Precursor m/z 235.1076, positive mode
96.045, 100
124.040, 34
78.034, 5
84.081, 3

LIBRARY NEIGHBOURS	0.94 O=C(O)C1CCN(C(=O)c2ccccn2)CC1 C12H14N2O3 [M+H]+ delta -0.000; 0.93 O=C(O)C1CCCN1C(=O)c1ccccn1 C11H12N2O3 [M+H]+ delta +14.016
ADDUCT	[M+H]+
CANDIDATE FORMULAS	C10H16F2N2S (+0.4 ppm), C12H14N2O3 (-0.5 ppm), C7H15ClN6O (+3.1 ppm), C6H15N6O2P (+3.9 ppm)
FORMULA	C12H14N2O3
DIAGNOSTIC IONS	84.081 = tetrahydropyridinium (piperidine type)
GROUPS	carboxylic acid, amide, pyridine, piperidine
SMILES	O=C(O)C1CCCN(C(=O)c2ccccn2)C1
NAME	1-(pyridine-2-carbonyl)piperidine-3-carboxylic acid
INSTRUMENT	Orbitrap ID-X
COLLISION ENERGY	45% (normalized)
